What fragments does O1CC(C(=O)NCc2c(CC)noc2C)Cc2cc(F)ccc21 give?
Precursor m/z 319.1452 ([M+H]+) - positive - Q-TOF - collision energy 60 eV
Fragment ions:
abundant: 123.0608, 103.0550, 77.0394
less abundant: 151.0558, 112.0760, 109.0459, 82.0660, 80.0504
CCS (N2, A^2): 169.1
